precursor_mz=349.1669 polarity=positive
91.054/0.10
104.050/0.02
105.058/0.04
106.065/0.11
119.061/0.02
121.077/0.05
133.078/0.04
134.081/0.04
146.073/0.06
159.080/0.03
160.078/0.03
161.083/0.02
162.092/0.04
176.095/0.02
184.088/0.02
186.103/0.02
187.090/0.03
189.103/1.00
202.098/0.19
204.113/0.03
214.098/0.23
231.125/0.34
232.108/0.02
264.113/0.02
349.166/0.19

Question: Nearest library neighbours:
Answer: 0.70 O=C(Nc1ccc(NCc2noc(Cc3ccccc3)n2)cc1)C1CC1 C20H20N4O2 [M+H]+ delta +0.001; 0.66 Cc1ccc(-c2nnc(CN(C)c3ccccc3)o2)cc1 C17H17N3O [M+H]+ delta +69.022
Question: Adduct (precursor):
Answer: [M+H]+
Question: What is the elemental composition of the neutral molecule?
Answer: C20H20N4O2
Question: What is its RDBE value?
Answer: 13
Question: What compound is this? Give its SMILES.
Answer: O=C1CCCN1c1ccc(NCc2noc(Cc3ccccc3)n2)cc1
Question: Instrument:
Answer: Bruker timsTOF Pro 2
Question: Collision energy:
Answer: stepped 20/40/60 eV
Question: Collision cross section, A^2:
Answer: 190.5
